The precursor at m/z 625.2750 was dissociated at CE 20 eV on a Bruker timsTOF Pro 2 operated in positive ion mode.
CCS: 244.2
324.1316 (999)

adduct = [2M+Na]+
neutral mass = 301.1426
formula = C16H19N3O3
precursor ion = C32H38N6NaO6+
